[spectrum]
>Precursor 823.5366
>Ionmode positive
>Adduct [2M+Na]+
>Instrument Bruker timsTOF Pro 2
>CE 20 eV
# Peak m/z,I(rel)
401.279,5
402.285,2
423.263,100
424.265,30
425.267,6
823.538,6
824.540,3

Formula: C24H36N2O3
Fragments: 423.263 C24H36N2NaO3+
